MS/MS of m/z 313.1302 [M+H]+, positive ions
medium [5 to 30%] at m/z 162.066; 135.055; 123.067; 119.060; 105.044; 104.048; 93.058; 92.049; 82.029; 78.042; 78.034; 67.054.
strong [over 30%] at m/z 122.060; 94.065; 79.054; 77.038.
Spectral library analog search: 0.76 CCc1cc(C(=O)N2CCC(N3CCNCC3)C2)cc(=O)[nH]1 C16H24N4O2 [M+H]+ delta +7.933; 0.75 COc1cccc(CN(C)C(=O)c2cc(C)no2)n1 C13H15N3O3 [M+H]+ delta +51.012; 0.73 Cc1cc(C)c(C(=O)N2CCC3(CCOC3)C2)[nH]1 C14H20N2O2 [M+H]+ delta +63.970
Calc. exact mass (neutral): 312.1222
Assigned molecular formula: C16H16N4O3
Identify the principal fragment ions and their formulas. 122.060 C7H8NO+, 119.060 C7H7N2+, 94.065 C6H8N+, 93.058 C6H7N+, 92.049 C6H6N+
Structure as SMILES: CCc1cc(C(=O)Nc2cc(-c3ccco3)nn2C)cc(=O)[nH]1
Instrument: Bruker timsTOF Pro 2
Energy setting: 60 eV
CCS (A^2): 181.8
